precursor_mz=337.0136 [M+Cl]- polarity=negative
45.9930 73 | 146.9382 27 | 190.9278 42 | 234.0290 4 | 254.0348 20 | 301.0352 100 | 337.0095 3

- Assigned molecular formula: C8H7F5N4O3
- Name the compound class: Allyl-type 1,3-dipolar organic compounds / Organic nitro compounds
- Structural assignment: O=C(Cn1ccnc1[N+](=O)[O-])NCC(F)(F)C(F)(F)F
- State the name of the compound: EF-5
- Instrument: Orbitrap ID-X
- CE: 15% (normalized)
